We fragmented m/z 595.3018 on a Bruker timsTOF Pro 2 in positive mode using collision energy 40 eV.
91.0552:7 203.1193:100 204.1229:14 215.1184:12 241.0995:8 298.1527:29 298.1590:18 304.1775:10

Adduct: [2M+H]+
Formula: C17H19N3O2
Smiles: O=C(NCc1ccc(Cn2ccccc2=O)cc1)NC1CC1
